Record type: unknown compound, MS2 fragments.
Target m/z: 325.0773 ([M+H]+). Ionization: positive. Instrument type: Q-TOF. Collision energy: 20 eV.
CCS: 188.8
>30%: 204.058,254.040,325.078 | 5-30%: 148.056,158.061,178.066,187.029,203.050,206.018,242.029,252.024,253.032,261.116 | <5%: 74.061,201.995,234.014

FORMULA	C13H13FN4O3S
GROUPS	amide, sulfonamide, benzene ring, pyrazole, aryl fluoride
SMILES	O=C(Nc1cn[nH]c1)c1ccc(F)c(S(=O)(=O)NC2CC2)c1
